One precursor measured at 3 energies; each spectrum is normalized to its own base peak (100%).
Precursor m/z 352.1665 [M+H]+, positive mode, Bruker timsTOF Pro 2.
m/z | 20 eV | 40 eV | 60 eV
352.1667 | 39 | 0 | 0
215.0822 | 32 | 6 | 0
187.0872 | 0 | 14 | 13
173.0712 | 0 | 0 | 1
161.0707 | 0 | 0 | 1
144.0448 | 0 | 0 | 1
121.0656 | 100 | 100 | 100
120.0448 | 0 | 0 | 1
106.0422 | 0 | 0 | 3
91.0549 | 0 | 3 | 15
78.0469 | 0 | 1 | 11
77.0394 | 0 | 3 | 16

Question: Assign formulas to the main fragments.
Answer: 215.0822 C12H11N2O2+, 187.0872 C11H11N2O+, 121.0656 C8H9O+, 91.0549 C7H7+, 78.0469 C6H6+, 77.0394 C6H5+
Question: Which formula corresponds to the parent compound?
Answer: C20H21N3O3
Question: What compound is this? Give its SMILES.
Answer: COc1ccc(CNC(=O)CCCc2nc3ccccc3c(=O)[nH]2)cc1
